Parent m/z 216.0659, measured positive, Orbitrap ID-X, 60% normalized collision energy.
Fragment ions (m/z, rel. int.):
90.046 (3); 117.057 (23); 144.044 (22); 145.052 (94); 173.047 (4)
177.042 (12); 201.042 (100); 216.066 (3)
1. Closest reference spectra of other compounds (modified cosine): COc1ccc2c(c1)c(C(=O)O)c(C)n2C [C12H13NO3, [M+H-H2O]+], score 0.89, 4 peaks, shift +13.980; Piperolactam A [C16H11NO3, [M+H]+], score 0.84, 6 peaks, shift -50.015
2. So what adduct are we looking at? [M+H]+
3. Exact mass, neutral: 215.0582
4. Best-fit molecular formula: C12H9NO3
5. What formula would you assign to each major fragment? 201.042 C11H7NO3+; 173.047 C10H7NO2+
6. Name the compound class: Quinolines and derivatives / Furanoquinolines
7. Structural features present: phenol; methoxy; benzene ring; pyridine; furan
8. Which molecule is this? Robustine
9. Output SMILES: COc1c2ccoc2nc2c(O)cccc12
10. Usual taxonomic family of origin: Rutaceae
